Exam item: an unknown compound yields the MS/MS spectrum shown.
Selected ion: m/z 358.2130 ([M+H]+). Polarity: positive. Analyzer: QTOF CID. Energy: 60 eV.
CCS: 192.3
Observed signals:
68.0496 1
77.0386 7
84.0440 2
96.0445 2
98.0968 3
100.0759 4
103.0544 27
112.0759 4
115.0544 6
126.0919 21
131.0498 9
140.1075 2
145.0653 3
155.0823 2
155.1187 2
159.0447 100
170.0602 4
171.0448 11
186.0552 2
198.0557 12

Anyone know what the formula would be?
C20H27N3O3
Putative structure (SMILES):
CN(C)Cc1c(C(=O)N2CCC(N3CCOCC3)C2)oc2ccccc12
Compound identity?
dimethyl({2-[3-(morpholin-4-yl)pyrrolidine-1-carbonyl]-1-benzofuran-3-yl}methyl)amine
